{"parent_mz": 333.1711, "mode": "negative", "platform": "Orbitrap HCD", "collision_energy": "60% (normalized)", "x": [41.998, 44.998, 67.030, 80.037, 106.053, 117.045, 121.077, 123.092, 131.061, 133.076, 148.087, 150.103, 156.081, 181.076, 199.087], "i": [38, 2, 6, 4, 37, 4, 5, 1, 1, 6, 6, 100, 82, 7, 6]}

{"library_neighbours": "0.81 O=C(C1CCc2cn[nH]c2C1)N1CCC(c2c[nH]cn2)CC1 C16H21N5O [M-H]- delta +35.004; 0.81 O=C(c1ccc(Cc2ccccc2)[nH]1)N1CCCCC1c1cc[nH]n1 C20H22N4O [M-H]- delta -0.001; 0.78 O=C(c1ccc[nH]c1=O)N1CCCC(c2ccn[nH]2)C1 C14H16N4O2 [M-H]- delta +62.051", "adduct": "[M-H]-", "candidate_formulas": "C19H26O5 (+1.1 ppm), C20H22N4O (-2.9 ppm), C14H26F4O4 (+5.0 ppm); 17 CHNOPSFCl formulas within 5 ppm", "formula": "C20H22N4O", "precursor_ion": "C20H21N4O-", "groups": "amide; benzene ring; piperidine; imidazole", "smiles": "O=C(c1ccc(Cc2ccccc2)[nH]1)N1CCCCC1c1ncc[nH]1"}
